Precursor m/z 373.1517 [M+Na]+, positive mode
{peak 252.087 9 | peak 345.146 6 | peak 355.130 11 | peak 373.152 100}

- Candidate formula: C21H22N2O3
- Note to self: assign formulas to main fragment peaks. 252.087 C13H13N2NaO2+
- What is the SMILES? O=C(COc1ccccc1)Nc1ccc2c(c1)N(C(=O)C1CC1)CCC2
- Which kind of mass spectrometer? Orbitrap ID-X
- Collision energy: NCE 20
